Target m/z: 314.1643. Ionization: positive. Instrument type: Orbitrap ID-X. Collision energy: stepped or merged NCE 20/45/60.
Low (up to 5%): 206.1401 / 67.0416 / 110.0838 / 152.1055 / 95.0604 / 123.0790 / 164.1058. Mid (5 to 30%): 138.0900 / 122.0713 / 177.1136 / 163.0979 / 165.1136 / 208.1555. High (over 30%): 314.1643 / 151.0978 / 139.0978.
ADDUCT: [M+H]+
CANDIDATE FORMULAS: C13H23N5O2S (-0.7 ppm), C11H17F2N9 (-1.5 ppm), C13H20F5N3 (-2.3 ppm); 14 CHNOPSFCl formulas within 5 ppm
FORMULA: C13H23N5O2S
FRAGMENTS: 151.0978 C7H11N4+; 139.0978 C6H11N4+; 138.0900 C6H10N4+
SMILES: CCCS(=O)(=O)N1CCN(c2cc(N(C)C)cnn2)CC1
